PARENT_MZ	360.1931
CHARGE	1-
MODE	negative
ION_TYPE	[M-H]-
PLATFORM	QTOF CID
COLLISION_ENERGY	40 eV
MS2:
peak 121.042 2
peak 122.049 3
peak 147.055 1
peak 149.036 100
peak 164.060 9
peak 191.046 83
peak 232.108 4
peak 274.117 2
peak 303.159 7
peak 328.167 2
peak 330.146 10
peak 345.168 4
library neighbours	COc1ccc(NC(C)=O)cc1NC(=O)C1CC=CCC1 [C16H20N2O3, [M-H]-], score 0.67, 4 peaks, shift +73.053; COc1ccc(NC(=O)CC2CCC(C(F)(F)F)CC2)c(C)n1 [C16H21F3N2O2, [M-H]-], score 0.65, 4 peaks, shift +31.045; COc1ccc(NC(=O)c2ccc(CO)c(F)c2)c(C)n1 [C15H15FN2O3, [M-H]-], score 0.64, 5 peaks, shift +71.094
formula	C19H27N3O4
fragments	345.168 C18H23N3O4-, 330.146 C17H20N3O4-, 232.108 C12H14N3O2-, 191.046 C9H7N2O3-, 164.060 C8H8N2O2-
groups	amide, methoxy, benzene ring, piperidine
smiles	O=C(C)Nc1cc(NC(=O)C2CCN(C(=O)C(C)C)CC2)ccc1OC
